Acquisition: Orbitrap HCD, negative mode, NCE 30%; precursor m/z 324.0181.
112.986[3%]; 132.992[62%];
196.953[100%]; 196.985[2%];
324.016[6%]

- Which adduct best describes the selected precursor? [M-H]-
- What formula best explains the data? C11H13F2NO4S2
- Deduce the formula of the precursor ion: C11H12F2NO4S2-
- In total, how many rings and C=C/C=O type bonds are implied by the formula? 5
- Top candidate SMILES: O=C(O)C1CCCCN1S(=O)(=O)c1cscc1C(F)F
